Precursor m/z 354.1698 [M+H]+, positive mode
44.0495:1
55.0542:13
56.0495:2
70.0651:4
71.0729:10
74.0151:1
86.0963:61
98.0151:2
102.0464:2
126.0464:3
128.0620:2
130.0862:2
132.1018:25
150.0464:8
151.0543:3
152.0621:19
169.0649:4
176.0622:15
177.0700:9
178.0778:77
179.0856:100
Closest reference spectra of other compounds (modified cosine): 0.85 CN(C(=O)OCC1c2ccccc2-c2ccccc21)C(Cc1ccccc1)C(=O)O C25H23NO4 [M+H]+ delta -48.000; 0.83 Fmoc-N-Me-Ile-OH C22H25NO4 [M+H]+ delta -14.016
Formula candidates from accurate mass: C21H23NO4 (-0.5 ppm), C12H25FN5O4P (-0.8 ppm), C13H27N3O6S (+1.3 ppm), C15H29Cl2N3O2 (-3.3 ppm); 25 CHNOPSFCl formulas within 5 ppm
Neutral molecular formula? C21H23NO4
Fragment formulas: 179.0856 C14H11+, 178.0778 C14H10+, 86.0963 C5H12N+
Likely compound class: Benzenoids > Fluorenes
Proposed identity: Fmoc-N-Me-Val-OH
Suggested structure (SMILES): CC(C)C(C(=O)O)N(C)C(=O)OCC1c2ccccc2-c2ccccc21
Instrument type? Orbitrap ID-X, MSn scans merged into one pseudo-MS2
Energy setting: merged NCE 15/20/40/60
